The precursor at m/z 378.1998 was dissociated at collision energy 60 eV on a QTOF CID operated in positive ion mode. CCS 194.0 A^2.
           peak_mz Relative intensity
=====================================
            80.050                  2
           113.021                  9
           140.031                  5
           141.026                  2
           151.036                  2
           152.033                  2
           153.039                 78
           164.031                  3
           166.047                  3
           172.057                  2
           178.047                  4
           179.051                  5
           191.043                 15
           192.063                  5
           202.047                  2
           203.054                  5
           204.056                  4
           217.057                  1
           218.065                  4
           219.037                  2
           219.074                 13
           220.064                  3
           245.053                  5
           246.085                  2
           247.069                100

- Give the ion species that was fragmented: [M+H]+
- What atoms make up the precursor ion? C20H26F2N3O2+
- Key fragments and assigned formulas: 247.069 C13H9F2N2O+, 245.053 C13H7F2N2O+, 219.074 C12H9F2N2+, 218.065 C12H8F2N2+, 203.054 C12H7F2N+, 191.043 C10H5F2N2+, 113.021 C6H3F2+
- How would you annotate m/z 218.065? C12H8F2N2+
- Loss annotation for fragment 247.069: C7H17NO
- Determine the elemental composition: C20H25F2N3O2
- From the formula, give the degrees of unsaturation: 9
- Substructures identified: amide, alcohol, benzene ring, pyrazole, aryl fluoride
- Output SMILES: CCCC(CCO)CNC(=O)c1nn(-c2ccc(F)c(F)c2)c2c1CCC2
- Identified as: 1-(3,4-difluorophenyl)-N-(4-hydroxy-2-propylbutyl)-1H,4H,5H,6H-cyclopenta[c]pyrazole-3-carboxamide
